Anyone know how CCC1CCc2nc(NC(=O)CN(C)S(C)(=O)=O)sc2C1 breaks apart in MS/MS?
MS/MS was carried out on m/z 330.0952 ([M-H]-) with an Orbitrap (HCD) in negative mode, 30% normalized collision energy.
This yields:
# large
252.117 [C12H18N3OS-]
# medium
78.985 [CH3O2S-], 148.007 [C4H6NO3S-], 181.080 [C9H13N2S-], 330.095 [C13H20N3O3S2-]
# small
250.102 [C12H16N3OS-]
